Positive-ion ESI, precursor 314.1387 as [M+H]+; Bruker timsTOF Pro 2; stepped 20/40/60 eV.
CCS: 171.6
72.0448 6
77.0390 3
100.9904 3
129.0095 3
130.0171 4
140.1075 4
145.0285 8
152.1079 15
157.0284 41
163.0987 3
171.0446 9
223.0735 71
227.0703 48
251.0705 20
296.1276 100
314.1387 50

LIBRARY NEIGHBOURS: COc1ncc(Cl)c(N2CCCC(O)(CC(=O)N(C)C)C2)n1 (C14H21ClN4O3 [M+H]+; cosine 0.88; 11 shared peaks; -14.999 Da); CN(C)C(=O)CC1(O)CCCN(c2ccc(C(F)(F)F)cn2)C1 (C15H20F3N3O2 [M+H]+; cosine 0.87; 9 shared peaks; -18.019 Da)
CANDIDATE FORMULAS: C16H21F2NOS (+0.7 ppm), C10H23N3O6S (+2.1 ppm), C13H20ClN5O2 (+2.8 ppm), C12H21F2NO6 (-7.3 ppm); 35 CHNOPSFCl formulas within 10 ppm
FORMULA: C13H20ClN5O2
FRAGMENTS: 296.1276 C13H19ClN5O+; 251.0705 C11H12ClN4O+; 227.0703 C9H12ClN4O+; 223.0735 C10H12ClN4+; 152.1079 C9H14NO+
SMILES: CN(C)C(=O)CC1(O)CCCN(c2ncnc(N)c2Cl)C1
